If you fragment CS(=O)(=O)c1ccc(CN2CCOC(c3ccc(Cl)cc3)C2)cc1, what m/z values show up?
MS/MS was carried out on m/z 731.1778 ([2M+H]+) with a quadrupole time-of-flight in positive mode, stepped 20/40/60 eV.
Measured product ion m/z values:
{"masses": [107.049, 169.032, 366.093],
 "heights": [13, 8, 100],
 "label": ["C7H7O+", "C8H9O2S+", "C18H21ClNO3S+"]}
Ion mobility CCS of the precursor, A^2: 252.8
